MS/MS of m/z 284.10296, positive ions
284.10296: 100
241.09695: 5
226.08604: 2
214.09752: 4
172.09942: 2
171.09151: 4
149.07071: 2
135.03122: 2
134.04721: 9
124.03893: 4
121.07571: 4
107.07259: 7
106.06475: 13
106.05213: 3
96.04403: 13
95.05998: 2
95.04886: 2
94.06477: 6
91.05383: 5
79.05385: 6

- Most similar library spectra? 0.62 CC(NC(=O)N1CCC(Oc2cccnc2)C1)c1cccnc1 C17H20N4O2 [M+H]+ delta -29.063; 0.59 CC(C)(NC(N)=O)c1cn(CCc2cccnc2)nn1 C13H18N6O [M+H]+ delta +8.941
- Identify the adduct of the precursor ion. [M+H]+
- Neutral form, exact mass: 283.0957
- Which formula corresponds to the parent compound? C15H13N3O3
- From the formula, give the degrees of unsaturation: 11
- Propose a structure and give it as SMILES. Cc1ccc(-n2c(-c3ccc(O)cc3O)n[nH]c2=O)cc1
- Instrument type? Orbitrap ID-X, MSn scans merged into one pseudo-MS2
- Which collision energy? merged NCE 15/20/40/60
